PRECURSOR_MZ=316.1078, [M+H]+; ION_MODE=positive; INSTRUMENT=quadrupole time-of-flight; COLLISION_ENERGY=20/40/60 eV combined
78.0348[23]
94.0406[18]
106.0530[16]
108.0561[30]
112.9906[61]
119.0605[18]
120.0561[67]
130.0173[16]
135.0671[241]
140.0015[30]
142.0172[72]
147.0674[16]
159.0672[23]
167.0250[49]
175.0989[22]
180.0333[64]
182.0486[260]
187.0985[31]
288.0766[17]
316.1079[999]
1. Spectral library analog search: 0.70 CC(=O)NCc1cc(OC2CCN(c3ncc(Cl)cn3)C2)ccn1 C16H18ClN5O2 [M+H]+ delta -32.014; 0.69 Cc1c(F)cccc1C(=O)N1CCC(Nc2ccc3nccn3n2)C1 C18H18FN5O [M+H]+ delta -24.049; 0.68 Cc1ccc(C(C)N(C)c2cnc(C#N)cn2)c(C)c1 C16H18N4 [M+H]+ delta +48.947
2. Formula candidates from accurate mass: C14H14ClN7 (+1.9 ppm), C10H19ClFN3O5 (+2.5 ppm), C8H16ClF2N7O2 (-5.3 ppm); 52 CHNOPSFCl formulas within 10 ppm
3. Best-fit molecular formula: C14H14ClN7
4. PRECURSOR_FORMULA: C14H15ClN7+
5. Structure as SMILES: Clc1cnc(N2CCC(Nc3ccc4nccn4n3)C2)nc1
